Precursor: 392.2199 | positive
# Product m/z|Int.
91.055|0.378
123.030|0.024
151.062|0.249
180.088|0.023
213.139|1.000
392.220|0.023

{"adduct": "[M+H]+", "candidate_formulas": "C21H25N7O (+1.4 ppm), C18H31F2N3O2S (+5.4 ppm), C12H28F3N7O4 (-7.3 ppm); 57 CHNOPSFCl formulas within 10 ppm", "formula": "C21H25N7O", "fragments": "213.139 C14H17N2+, 151.062 C6H7N4O+, 91.055 C7H7+", "diagnostic_ions": "91.055 = benzyl/tropylium", "smiles": "c12nc(C(=O)N3CC(C)(C)C3c3nccn3Cc3ccccc3)nn1CCCN2", "instrument": "Bruker timsTOF Pro 2", "collision_energy": "20/40/60 eV combined", "ccs": "201.4"}
